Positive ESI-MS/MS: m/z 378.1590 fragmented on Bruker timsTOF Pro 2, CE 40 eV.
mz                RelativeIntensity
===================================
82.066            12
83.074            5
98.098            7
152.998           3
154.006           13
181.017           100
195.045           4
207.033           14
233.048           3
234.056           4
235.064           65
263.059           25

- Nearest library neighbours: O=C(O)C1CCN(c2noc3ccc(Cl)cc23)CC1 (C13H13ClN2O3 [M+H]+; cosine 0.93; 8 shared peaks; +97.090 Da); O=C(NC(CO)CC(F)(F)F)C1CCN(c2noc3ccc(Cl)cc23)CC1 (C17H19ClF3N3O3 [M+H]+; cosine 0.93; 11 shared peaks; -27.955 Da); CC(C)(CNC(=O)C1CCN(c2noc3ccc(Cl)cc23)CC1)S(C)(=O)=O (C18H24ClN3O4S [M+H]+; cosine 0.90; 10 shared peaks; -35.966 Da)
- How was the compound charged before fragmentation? [M+H]+
- Best-fit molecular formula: C19H24ClN3O3
- Which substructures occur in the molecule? amide; alcohol; benzene ring; piperidine; aryl chloride
- Enter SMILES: CN(CC(O)C1CC1)C(=O)C1CCN(c2noc3ccc(Cl)cc23)CC1
